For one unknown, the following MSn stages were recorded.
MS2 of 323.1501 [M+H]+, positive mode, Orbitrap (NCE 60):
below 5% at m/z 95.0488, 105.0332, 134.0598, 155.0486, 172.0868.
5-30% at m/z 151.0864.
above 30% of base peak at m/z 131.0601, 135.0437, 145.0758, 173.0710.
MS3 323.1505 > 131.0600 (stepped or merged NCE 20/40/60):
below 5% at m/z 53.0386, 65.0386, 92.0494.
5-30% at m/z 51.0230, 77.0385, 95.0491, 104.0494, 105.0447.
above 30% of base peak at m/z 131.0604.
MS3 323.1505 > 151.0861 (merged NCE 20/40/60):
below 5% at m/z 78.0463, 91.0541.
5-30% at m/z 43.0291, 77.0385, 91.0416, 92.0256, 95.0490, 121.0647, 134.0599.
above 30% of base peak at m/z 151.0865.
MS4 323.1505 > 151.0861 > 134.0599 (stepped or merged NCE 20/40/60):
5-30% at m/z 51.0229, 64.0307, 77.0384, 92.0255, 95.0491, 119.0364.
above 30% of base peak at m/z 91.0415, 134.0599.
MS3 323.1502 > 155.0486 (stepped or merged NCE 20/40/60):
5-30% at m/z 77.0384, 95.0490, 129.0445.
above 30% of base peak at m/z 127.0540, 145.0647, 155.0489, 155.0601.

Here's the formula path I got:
C18H19N4O2+ -(C10H12N2O2)-> C8H7N2+
C18H19N4O2+ -(C10H8N2O)-> C8H11N2O+ -(H3N)-> C8H8NO+
Empirical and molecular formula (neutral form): C18H18N4O2. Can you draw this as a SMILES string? COc1ccc(C=NNC(=O)CCc2nc3ccccc3[nH]2)cc1. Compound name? 3-(1H-benzimidazol-2-yl)-N'-(4-methoxybenzylidene)propanohydrazide.
